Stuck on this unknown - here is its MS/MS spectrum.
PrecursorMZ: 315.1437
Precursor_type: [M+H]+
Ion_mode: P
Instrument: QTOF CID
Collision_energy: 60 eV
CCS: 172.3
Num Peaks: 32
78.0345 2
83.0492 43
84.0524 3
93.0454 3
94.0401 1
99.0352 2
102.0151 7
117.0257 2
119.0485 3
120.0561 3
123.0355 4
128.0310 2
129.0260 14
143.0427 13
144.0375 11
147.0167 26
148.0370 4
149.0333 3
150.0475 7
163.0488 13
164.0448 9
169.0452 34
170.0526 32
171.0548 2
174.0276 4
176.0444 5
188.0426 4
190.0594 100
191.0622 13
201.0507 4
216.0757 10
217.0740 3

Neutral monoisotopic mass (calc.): 314.1354
Formula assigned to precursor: C14H18F3N4O+
Exercise: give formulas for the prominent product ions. 190.0594 C7H7F3N3+; 170.0526 C7H6F2N3+; 147.0167 C5H2F3N2+; 129.0260 C5H3F2N2+; 83.0492 C5H7O+
Fragment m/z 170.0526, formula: C7H6F2N3+
From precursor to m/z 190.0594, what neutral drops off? C7H11NO
Elemental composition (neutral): C14H17F3N4O
Unsaturation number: 7
functional_groups: amide; aniline nitrogen; piperazine; pyrimidine; trifluoromethyl
Candidate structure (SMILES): CC1CC1C(=O)N1CCN(c2nccc(C(F)(F)F)n2)CC1
